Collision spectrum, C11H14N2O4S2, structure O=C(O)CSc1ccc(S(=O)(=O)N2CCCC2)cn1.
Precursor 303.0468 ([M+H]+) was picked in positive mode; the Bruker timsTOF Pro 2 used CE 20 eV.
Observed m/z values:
	303.0471 = 100 "C11H15N2O4S2+"
	215.9787 = 93 "C7H6NO3S2+"
	285.0363 = 35 "C11H13N2O3S2+"
	257.0413 = 18 "C10H13N2O2S2+"
	168.0117 = 18 "C7H6NO2S+"
	124.0220 = 12 "C6H6NS+"
